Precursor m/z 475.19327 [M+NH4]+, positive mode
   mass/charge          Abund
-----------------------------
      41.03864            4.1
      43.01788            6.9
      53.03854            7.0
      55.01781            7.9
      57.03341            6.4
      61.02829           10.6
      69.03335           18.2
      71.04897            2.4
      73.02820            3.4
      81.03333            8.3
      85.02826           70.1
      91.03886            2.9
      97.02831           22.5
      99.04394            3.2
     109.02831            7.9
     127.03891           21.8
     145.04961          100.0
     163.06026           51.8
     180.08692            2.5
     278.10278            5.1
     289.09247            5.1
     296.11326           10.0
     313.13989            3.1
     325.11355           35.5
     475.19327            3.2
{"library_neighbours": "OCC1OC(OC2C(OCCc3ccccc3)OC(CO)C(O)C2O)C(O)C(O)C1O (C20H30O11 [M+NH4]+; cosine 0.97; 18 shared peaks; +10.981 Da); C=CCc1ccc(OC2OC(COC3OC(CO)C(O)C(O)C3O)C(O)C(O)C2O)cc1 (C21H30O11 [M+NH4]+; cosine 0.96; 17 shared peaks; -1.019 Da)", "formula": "C20H27NO11", "class": "Organic oxygen compounds > Organooxygen compounds > Carbohydrates and carbohydrate conjugates", "np_class": "Amino acids and Peptides; Amino acid glycosides", "smiles": "N#CC(OC1OC(COC2OC(CO)C(O)C(O)C2O)C(O)C(O)C1O)c1ccccc1", "reported_from": "Prunus armeniaca, Prunus persica, Prunus domestica and 14 more", "instrument": "Orbitrap ID-X, MSn scans merged into one pseudo-MS2", "collision_energy": "merged NCE 15/20/40/60"}
